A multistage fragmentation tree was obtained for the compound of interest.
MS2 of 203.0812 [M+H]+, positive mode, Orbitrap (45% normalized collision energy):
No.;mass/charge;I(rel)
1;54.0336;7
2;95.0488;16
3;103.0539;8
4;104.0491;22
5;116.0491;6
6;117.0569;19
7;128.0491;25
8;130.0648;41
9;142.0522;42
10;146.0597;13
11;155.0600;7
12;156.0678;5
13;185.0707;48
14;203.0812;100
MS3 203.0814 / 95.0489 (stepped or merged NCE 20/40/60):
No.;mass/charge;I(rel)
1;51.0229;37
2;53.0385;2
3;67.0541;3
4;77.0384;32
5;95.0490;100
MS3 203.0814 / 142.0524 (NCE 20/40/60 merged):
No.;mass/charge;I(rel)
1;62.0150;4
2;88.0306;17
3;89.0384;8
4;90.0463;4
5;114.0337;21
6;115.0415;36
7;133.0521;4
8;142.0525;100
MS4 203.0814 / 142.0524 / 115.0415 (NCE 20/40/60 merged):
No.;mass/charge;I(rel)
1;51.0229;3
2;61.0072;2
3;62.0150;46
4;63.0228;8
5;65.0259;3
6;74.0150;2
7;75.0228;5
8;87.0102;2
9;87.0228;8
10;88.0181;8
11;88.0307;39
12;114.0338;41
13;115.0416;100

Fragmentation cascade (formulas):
C11H11N2O2+, minus C2H5O2 gives C9H6N2+, minus CHN gives C8H5N+
1. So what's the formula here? C11H10N2O2
2. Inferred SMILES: Cc1cn(-c2ccccc2)nc1C(=O)O
